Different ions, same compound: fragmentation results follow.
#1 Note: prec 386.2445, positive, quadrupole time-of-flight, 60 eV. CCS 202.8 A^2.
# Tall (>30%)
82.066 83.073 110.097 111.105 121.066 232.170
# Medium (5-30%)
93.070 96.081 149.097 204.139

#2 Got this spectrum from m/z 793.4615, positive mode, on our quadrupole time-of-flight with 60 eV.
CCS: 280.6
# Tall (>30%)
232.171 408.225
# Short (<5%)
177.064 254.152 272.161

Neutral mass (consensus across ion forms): 385.2372 from 386.2445 as [M+H]+, 385.2361 from 793.4615 as [2M+Na]+
- Neutral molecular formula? C22H31N3O3
- Exercise: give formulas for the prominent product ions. from the [M+H]+ precursor, 232.170 C15H22NO+, 121.066 C8H9O+, 111.105 C7H13N+, 110.097 C7H12N+, 83.073 C5H9N+
- Compound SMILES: CCc1cccc(OCCN2CCCCC2c2nnc(C3CCOCC3)o2)c1
